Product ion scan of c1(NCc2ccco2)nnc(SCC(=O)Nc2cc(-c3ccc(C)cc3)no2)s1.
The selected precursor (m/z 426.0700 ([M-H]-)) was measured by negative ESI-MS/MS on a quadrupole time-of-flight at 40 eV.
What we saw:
```
* mz=71.978; i=12
* mz=89.947; i=36
* mz=97.982; i=10; annotation=C2N3S-
* mz=173.072; i=7; annotation=C10H9N2O-
* mz=198.067; i=100
* mz=247.055; i=6; annotation=C12H11N2O2S-
* mz=271.053; i=21
* mz=272.050; i=9
```
CCS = 203.5
